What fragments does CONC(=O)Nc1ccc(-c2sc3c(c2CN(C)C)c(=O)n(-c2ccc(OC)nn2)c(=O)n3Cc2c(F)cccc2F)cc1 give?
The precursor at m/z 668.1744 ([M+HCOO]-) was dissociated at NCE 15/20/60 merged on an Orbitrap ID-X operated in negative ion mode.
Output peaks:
{(167.061, 24) (184.022, 26) (275.093, 14) (334.076, 13) (378.065, 100) (422.116, 42) (549.151, 18) (622.167, 51)}
